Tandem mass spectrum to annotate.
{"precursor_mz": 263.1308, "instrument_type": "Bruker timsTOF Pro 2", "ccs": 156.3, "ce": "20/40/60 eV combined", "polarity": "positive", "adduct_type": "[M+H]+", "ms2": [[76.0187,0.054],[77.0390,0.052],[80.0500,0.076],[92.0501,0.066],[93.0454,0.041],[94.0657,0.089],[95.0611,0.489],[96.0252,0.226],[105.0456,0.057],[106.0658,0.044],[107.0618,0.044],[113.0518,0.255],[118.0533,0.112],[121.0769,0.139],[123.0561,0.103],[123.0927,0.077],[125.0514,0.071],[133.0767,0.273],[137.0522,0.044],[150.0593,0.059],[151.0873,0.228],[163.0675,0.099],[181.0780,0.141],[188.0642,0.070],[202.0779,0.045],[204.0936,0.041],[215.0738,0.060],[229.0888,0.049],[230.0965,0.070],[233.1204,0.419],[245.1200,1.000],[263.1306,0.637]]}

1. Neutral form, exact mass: 262.1230
2. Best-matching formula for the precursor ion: C13H16FN4O+
3. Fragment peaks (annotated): 245.1200 C13H14FN4+; 233.1204 C12H14FN4+; 151.0873 C8H11N2O+; 113.0518 C5H6FN2+; 96.0252 C5H3FN+
4. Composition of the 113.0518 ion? C5H6FN2+
5. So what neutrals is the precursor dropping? H2O (water) to 245.1200; CH2O (formaldehyde) to 233.1204
6. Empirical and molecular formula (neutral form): C13H15FN4O
7. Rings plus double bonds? 8
8. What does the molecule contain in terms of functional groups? aniline nitrogen, pyridine, pyrazole, aryl fluoride
9. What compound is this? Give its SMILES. Cn1cc(C2OCCC2Nc2ncccc2F)cn1
10. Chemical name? 3-fluoro-N-[(2R,3S)-2-(1-methyl-1H-pyrazol-4-yl)oxolan-3-yl]pyridin-2-amine
